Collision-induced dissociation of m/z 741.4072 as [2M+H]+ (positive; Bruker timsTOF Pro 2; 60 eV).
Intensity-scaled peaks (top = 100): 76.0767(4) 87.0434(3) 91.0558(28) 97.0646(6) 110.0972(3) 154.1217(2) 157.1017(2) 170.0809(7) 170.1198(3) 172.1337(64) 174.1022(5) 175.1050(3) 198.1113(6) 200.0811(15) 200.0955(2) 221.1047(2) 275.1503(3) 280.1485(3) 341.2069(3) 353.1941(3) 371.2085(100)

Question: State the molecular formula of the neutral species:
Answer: C20H26N4O3
Question: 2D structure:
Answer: CC1CN(C(=O)Nc2cnn(Cc3ccccc3)c2)CC2(CCOCC2)O1
